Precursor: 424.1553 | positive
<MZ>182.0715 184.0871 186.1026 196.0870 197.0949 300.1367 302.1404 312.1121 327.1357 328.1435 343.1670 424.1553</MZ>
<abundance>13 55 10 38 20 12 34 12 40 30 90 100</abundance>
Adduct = [M+H]+
Neutral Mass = 423.1477
Formula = C20H21N7O2S
Rdbe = 14
Smiles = Cc1ccc(Nc2nccc(N(C)c3ccc4c(C)[nH]nc4c3)n2)cc1S(N)(=O)=O
Name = VEGFR-2-IN-6
Instrument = Orbitrap ID-X, MSn scans merged into one pseudo-MS2
Collision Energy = stepped or merged NCE 20/40/45/60
